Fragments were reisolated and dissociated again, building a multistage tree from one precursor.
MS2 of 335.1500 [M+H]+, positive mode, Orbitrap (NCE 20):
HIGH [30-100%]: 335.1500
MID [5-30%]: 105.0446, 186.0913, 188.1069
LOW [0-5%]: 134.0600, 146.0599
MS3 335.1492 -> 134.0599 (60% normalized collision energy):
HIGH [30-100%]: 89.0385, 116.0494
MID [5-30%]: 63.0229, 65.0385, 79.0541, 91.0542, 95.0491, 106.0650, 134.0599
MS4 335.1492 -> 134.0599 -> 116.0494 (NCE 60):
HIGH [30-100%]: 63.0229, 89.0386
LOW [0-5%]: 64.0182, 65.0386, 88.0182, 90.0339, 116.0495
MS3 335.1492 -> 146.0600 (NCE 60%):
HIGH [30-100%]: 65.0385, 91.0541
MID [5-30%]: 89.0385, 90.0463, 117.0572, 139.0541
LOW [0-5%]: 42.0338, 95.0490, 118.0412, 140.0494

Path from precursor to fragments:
C19H19N4O2+ -(C11H11N3O)-> C8H8NO+ -(H2O)-> C8H6N+
C19H19N4O2+ -(C10H11N3O)-> C9H8NO+
FORMULA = C19H18N4O2
SMILES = CC(C)C(c1nc(-c2cccnc2)no1)N1Cc2ccccc2C1=O
